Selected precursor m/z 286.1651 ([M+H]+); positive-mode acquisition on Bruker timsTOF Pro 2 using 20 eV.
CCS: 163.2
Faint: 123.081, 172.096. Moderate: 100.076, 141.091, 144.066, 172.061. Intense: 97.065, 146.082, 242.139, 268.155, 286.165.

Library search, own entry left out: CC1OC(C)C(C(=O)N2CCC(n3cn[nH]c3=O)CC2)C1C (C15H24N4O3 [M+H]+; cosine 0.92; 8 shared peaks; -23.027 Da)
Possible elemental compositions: C14H23NO5 (+0.7 ppm), C9H24ClN5O3 (+3.7 ppm), C7H21ClFN9 (-5.0 ppm); 14 CHNOPSFCl formulas within 10 ppm
Neutral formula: C14H23NO5
Can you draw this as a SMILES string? COC1(C(=O)O)CCN(C(=O)C2C(C)OC(C)C2C)C1
Molecule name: 3-methoxy-1-(2,4,5-trimethyloxolane-3-carbonyl)pyrrolidine-3-carboxylic acid
